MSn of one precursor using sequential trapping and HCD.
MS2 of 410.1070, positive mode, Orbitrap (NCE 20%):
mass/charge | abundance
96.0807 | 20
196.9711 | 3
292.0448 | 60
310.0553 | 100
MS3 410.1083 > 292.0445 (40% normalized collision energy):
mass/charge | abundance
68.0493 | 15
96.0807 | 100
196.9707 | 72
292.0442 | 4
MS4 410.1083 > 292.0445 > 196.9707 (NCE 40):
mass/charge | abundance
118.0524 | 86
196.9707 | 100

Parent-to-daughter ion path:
C18H25BrN3O3+ -(C5H10O3)-> C13H15BrN3+ -(C6H9N)-> C7H6BrN2+
1. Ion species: [M+H]+
2. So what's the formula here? C18H24BrN3O3
3. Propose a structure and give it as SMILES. CC(C)(C)OC(=O)N1C2CCC(C2)C1C(=O)Nc1ccc(Br)cc1N
